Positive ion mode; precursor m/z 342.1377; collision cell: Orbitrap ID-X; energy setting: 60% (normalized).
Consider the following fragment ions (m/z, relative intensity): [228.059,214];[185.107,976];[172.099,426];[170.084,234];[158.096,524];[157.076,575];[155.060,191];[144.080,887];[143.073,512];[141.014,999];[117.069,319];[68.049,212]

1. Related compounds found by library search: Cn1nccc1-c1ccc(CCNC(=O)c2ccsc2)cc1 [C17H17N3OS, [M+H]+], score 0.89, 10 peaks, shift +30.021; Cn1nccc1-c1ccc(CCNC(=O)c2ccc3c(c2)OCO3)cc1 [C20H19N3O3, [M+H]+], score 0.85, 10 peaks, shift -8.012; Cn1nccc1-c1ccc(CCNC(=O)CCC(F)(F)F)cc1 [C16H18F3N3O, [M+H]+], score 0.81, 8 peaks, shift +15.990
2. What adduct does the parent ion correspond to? [M+NH4]+
3. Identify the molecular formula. C17H16N4OS
4. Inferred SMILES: CSc1ccccc1NC(=O)c1ccc2nc(C3CC3)cn2n1
5. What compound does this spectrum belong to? 2-cyclopropyl-N-[2-(methylsulfanyl)phenyl]imidazo[1,2-b]pyridazine-6-carboxamide
